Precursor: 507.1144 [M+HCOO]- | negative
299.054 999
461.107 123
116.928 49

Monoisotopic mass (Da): 462.1162
Provide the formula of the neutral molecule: C22H22O11
Annotated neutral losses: CH2O2 (formic acid from the adduct) to 461.107
So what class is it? O-methylated isoflavonoids
What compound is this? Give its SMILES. COc1cc(O)c2c(=O)c(-c3ccc(O)cc3OC3OC(CO)C(O)C(O)C3O)coc2c1
Instrument: Orbitrap ID-X
Energy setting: 15% (normalized)
